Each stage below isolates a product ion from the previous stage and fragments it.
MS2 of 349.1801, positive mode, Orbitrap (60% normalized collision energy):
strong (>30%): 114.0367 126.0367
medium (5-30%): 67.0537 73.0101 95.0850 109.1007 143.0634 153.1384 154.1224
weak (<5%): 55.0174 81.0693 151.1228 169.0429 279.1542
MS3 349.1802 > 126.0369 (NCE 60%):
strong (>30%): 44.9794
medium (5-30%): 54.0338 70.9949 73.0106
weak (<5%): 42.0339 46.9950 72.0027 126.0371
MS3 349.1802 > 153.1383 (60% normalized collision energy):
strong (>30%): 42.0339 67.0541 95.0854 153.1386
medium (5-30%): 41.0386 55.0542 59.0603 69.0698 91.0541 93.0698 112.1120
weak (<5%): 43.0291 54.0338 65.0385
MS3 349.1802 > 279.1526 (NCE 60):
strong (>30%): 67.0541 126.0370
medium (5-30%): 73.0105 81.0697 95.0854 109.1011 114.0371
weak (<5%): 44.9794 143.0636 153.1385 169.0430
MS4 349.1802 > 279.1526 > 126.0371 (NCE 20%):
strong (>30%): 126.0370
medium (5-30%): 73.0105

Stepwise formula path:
C16H25N6OS+ -(C10H17N5O)-> C6H8NS+
C16H25N6OS+ -(CH2N4)-> C15H23N2OS+ -(C9H15NO)-> C6H8NS+
Adduct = [M+H]+
Formula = C16H24N6OS
Smiles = Cc1csc(CCNC(=O)CC2(Cn3cnnn3)CCCCC2)n1
